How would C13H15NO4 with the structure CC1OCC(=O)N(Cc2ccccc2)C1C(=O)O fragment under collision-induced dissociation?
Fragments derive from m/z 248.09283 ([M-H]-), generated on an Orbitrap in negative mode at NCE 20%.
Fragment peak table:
Peak m/z: 248.09221 204.10253 186.09200 168.08152 146.09724 59.01362 41.99830
abundance: 21 54 17 10 100 4 4
